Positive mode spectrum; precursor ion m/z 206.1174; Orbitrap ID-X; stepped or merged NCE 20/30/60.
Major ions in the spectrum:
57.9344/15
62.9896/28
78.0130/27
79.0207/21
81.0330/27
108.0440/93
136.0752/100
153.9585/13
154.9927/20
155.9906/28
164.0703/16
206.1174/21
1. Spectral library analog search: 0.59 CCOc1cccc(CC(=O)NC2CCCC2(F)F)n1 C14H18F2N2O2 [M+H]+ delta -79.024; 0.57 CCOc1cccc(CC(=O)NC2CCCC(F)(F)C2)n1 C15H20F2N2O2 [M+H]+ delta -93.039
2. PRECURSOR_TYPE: [M+H-H2O]+
3. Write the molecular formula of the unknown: C12H17NO3
4. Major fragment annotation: 164.0703 C9H10NO2+, 136.0752 C8H10NO+, 108.0440 C6H6NO+
5. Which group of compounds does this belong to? Benzene and substituted derivatives / Anilides
6. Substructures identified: amide; alcohol; benzene ring
7. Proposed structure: c1(NC(=O)CC(C)O)ccc(OCC)cc1
8. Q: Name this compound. Bucetin
